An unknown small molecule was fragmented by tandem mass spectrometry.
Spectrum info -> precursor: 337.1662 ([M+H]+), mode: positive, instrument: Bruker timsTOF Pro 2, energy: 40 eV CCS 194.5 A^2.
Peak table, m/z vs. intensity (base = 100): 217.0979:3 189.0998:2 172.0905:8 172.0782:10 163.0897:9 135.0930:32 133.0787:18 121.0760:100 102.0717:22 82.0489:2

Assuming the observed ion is [M+H]+, M is 337.1662 - 1.0073 = 336.1589 Da.
Mass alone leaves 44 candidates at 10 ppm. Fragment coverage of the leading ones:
C14H23F3N4S -1.9 ppm, 99%
C9H18F2N10O2 +2.1 ppm, 99%
C16H21FN4O3 -2.5 ppm, 99%
Candidates C16H21FN4O3 and C14H23F3N4S explain the spectrum equally; C16H21FN4O3 is correct (-2.5 ppm, RDBE 8).
Taking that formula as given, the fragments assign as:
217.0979 C9H14FN2O3+, loss of C7H8N2
172.0782 C8H11FNO2+, loss of C8H11N3O
163.0897 C6H12FN2O2+, loss of C10H10N2O
135.0930 C5H12FN2O+, loss of C11H10N2O2
133.0787 C5H10FN2O+, loss of C11H12N2O2
121.0760 C7H9N2+, loss of C9H13FN2O3
102.0717 C5H9FN+, loss of C11H13N3O3
These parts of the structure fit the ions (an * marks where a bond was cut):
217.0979 *C(=O)COC(*)C(=O)NCC1CC(F)CN1
121.0760 *C(c1cccnc1)N(*)C
102.0717 *CC1CC(F)CN1
Final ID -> CN1C(=O)COC(C(=O)NCC2CC(F)CN2)C1c1cccnc1 | C16H21FN4O3
WARNING: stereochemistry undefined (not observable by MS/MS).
